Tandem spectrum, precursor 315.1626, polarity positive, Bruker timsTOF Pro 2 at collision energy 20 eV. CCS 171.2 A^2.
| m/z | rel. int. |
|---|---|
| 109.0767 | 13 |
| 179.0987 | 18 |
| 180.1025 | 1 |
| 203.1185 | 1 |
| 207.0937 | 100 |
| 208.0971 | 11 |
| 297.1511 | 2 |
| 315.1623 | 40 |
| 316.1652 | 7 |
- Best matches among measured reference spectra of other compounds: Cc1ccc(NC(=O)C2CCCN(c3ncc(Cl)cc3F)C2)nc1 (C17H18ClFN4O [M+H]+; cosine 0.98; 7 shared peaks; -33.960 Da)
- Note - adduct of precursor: [M+H]+
- Uncharged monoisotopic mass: 314.1543
- Formulas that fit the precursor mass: C14H28F2OS2 (+1.1 ppm), C17H19FN4O (+3.3 ppm), C13H24F2O6 (+3.9 ppm), C9H23FN6O3S (+5.4 ppm); 34 CHNOPSFCl formulas within 10 ppm
- State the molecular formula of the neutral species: C17H19FN4O
- Structural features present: amide, pyridine, piperidine, aryl fluoride
- Name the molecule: 1-(5-fluoropyridin-2-yl)-N-(5-methylpyridin-2-yl)piperidine-3-carboxamide
- Structure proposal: Cc1ccc(NC(=O)C2CCCN(c3ccc(F)cn3)C2)nc1
